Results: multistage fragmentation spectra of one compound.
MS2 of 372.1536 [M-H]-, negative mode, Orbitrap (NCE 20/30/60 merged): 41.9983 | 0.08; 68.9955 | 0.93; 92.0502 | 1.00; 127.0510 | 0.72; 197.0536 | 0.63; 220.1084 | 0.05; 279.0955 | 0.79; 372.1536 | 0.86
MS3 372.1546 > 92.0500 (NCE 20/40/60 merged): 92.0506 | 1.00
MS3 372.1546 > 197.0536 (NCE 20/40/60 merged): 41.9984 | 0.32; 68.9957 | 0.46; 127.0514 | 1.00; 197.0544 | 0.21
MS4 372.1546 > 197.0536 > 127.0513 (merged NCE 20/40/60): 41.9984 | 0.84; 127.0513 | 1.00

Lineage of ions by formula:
C17H21F3N3O3- -(C11H15F3N2O3)-> C6H6N-
Neutral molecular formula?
C17H22F3N3O3
Can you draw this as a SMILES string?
CC(C)(NC(=O)C(F)(F)F)C(=O)N1CCC(O)(Cc2ccccn2)CC1
